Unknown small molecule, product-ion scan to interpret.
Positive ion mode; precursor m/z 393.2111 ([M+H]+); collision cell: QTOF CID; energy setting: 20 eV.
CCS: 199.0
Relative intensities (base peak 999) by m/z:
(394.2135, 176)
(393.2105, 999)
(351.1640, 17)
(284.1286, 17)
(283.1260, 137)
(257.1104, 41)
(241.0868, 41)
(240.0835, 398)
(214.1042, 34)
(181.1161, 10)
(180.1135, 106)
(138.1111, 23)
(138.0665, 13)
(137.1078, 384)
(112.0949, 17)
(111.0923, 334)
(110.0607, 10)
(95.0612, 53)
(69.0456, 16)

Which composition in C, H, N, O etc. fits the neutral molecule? C20H26F2N4O2
Substance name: 4-(2,4-difluorophenoxy)-N-{1-[1-(propan-2-yl)-1H-pyrazol-4-yl]ethyl}piperidine-1-carboxamide
SMILES: C1(Oc2ccc(F)cc2F)CCN(C(=O)NC(C)c2cnn(C(C)C)c2)CC1
